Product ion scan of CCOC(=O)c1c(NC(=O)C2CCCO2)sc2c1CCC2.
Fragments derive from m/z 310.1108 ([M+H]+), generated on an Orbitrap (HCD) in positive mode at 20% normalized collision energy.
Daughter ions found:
dominant [30-100%] at m/z 212.0740 [C10H14NO2S+]	264.0688 [C13H14NO3S+]	310.1100 [C15H20NO4S+].
intermediate [5-30%] at m/z 71.0491 [C4H7O+]	167.0855	246.0585 [C13H12NO2S+].
minor [0-5%] at m/z 166.0322 [C8H8NOS+]	194.0268 [C9H8NO2S+]	241.0717.
